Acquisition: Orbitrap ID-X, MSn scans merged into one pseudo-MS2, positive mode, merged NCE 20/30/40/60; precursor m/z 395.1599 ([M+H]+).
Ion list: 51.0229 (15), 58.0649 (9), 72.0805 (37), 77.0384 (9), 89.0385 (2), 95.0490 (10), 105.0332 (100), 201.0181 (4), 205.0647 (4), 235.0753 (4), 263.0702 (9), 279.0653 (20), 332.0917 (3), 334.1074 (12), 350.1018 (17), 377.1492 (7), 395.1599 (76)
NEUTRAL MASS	394.1529
FORMULA	C22H22N2O5
RDBE	13
SMILES	CN(C)CCN1C(=O)C(=O)C(=C(O)c2ccccc2)C1c1ccc2c(c1)OCO2
